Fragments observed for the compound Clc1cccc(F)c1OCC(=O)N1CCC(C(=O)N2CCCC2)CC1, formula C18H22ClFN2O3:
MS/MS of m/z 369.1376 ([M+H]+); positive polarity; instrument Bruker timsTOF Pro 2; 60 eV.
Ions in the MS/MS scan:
72.0816 95
82.0658 160
83.0740 43
84.0817 117
95.0298 79
96.0814 58
124.0762 106
126.0924 999
128.9912 44
131.0071 74
159.0017 79
